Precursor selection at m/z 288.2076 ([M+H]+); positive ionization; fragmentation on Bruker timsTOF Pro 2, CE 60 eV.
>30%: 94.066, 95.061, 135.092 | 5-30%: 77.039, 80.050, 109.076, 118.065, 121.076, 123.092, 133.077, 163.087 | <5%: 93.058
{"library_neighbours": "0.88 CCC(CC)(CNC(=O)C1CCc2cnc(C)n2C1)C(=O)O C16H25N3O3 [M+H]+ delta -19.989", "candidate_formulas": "C17H25N3O (+2.0 ppm), C7H23F2N9O (+3.3 ppm), C15H30NO2P (-3.8 ppm), C12H25F4N3 (+6.5 ppm), C10H22FN9 (+7.3 ppm); 8 CHNOPSFCl formulas within 10 ppm", "formula": "C17H25N3O", "fragments": "135.092 C8H11N2+; 133.077 C8H9N2+; 121.076 C7H9N2+; 109.076 C6H9N2+; 95.061 C5H7N2+; 94.066 C6H8N+; 80.050 C5H6N+; 77.039 C6H5+", "smiles": "Cc1ncc2n1CC(C(=O)N(CC1CC1)CC1CC1)CC2", "name": "N,N-bis(cyclopropylmethyl)-3-methyl-5H,6H,7H,8H-imidazo[1,5-a]pyridine-6-carboxamide"}
